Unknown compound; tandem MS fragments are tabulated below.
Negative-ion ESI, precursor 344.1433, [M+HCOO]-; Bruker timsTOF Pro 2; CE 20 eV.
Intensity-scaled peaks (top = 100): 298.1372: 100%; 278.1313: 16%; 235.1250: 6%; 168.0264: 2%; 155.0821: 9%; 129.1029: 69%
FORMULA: C14H19F2N3O2
SMILES: CC(C)CNC(=O)CNC(=O)NCc1cc(F)ccc1F
NAME: 2-({[(2,5-difluorophenyl)methyl]carbamoyl}amino)-N-(2-methylpropyl)acetamide
